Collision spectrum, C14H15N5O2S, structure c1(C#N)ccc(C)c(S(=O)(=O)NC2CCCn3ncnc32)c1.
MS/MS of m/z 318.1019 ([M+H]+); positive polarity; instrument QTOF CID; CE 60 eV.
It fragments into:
68.050 ... 0.271
78.034 ... 0.098
89.039 ... 0.319
95.061 ... 0.077
109.052 ... 0.090
116.050 ... 0.253
122.072 ... 1.000
